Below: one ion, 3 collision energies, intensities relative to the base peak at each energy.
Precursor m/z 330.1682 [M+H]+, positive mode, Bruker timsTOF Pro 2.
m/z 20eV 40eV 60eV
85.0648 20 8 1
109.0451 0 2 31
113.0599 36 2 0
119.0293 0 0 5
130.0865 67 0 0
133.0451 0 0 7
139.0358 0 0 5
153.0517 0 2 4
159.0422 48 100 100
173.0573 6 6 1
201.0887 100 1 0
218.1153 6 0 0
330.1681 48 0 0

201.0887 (C11H12F3+) is most intense at low collision energy but is overtaken by 159.0422 (C8H6F3+) at high collision energy.
Which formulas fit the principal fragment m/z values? 201.0887 C11H12F3+; 159.0422 C8H6F3+; 130.0865 C6H12NO2+; 113.0599 C6H9O2+; 109.0451 C7H6F+; 85.0648 C5H9O+. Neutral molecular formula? C17H22F3NO2. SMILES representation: C1CC(C(=O)NC(c2cccc(C(F)(F)F)c2)C(C)C)CCO1.
